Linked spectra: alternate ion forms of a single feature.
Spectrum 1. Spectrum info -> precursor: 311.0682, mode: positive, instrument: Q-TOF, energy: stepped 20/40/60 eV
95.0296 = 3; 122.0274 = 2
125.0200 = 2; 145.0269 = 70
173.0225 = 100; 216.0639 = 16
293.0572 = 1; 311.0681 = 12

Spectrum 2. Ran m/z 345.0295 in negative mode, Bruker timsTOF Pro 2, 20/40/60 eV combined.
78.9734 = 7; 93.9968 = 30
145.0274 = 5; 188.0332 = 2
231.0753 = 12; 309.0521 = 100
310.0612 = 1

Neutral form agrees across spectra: 310.0609 from 311.0682 as [M+H]+; 310.0601 from 345.0295 as [M+Cl]-.
Based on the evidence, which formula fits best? C11H13F3N2O3S
Assign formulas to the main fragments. from the [M+Cl]- precursor, 309.0521 C11H12F3N2O3S-, 231.0753 C10H10F3N2O-, 145.0274 C7H4F3-, 93.9968 CH4NO2S-, 78.9734 HNO2S-
Structure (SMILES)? CS(=O)(=O)NCCNC(=O)c1ccc(C(F)(F)F)cc1
